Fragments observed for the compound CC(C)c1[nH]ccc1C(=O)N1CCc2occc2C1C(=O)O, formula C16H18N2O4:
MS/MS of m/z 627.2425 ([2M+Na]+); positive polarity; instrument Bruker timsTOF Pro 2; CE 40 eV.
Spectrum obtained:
Intense (over 30%): m/z 190.048 325.117
Moderate (5 to 30%): m/z 158.058 176.069 281.127
Faint (up to 5%): m/z 136.078
